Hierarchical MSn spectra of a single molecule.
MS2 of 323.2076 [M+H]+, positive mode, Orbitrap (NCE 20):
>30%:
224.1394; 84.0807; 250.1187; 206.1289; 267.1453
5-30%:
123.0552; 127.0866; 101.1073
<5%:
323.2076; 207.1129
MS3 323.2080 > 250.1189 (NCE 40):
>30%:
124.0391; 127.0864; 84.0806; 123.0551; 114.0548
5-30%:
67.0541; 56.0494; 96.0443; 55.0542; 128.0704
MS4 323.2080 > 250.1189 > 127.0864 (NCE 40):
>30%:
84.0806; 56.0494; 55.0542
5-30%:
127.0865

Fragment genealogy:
C16H27N4O3+ -(C4H11N)-> C12H16N3O3+ -(C6H5NO2)-> C6H11N2O+
Q: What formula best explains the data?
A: C16H26N4O3
Q: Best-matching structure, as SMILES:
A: Cc1cc(CC(=O)NC2CCN(C(=O)NC(C)(C)C)CC2)no1
